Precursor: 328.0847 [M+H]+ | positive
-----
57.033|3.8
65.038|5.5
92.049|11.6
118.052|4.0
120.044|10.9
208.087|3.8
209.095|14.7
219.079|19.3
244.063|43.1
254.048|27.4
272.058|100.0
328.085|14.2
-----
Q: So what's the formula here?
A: C17H14ClN3O2
Q: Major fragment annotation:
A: 272.058 C14H11ClN3O+, 254.048 C14H9ClN3+, 244.063 C13H11ClN3+, 219.079 C14H9N3+, 209.095 C13H11N3+, 120.044 C7H6NO+, 118.052 C7H6N2+, 92.049 C6H6N+
Q: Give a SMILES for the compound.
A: CCC(=O)Nc1ccccc1-c1nc2cc(Cl)ccc2[nH]c1=O
Q: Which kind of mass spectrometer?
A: Orbitrap ID-X, MSn scans merged into one pseudo-MS2
Q: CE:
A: NCE 15/20/40/60 merged
